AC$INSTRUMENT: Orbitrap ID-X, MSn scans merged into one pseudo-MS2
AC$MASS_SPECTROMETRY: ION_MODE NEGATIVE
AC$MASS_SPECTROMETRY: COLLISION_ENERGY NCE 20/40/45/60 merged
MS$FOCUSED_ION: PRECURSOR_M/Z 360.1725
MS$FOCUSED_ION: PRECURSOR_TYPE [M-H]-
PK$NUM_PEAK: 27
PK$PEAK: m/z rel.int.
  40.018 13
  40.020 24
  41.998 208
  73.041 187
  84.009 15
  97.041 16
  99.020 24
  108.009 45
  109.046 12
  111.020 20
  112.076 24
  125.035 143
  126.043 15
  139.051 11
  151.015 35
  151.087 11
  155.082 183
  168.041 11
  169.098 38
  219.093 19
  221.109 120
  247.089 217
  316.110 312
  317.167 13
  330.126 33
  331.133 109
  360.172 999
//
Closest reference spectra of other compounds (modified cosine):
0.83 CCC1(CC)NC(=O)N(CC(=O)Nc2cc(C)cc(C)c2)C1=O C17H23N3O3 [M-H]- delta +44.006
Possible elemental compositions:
C19H24FN3O3 (-1.1 ppm), C15H28F4NO2P (+1.1 ppm), C10H26F2N7O3P (-1.4 ppm), C12H21F2N9O2 (+3.2 ppm); 29 CHNOPSFCl formulas within 5 ppm
MolecularFormula:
C19H24FN3O3
Loss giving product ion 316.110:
C3H8
Which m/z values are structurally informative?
41.998 = cyanate
What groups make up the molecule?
amide; imide; urea; benzene ring; aryl fluoride
Structure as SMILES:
CCC1(CC)NC(=O)N(CC(=O)NC2CCCc3ccc(F)cc32)C1=O
